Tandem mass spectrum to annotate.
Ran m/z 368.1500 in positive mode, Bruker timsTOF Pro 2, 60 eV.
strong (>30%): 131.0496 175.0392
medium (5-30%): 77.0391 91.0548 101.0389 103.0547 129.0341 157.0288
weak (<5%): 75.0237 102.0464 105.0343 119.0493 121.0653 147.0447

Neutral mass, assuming [M+H]+: 368.1500 - 1.0073 = 367.1427 Da.
Formula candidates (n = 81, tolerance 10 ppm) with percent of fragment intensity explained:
C14H21N7O3S +0.2 ppm, 100%
C18H22FNO6 -1.1 ppm, 100%
C21H21NO5 +2.0 ppm, 100%
C16H22ClN5O3 +4.4 ppm, 100%
Tie-break: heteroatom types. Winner C21H21NO5 (+2.0 ppm, RDBE 12); runner-up C14H21N7O3S needs more element kinds.
Product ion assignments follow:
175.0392 C10H7O3+, loss of C11H15NO2
157.0288 C10H5O2+, loss of C11H17NO3
131.0496 C9H7O+, loss of C12H15NO4
129.0341 C9H5O+, loss of C12H17NO4
103.0547 C8H7+, loss of C13H15NO5
102.0464 C8H6+, loss of C13H16NO5
101.0389 C8H5+, loss of C13H17NO5
91.0548 C7H7+, loss of C14H15NO5; benzyl/tropylium
77.0391 C6H5+, loss of C15H17NO5; phenyl
Fragment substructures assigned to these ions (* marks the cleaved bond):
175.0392 *Cc1ccc2oc(C(=O)O)cc2c1
157.0288 *Cc1ccc2oc(C(*)=O)cc2c1
131.0496 *Cc1ccc2oc(*)cc2c1
129.0341 *Cc1ccc2oc(*)cc2c1
These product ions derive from COc1cccc(C2CN(Cc3ccc4oc(C(=O)O)cc4c3)CCO2)c1, molecular formula C21H21NO5.
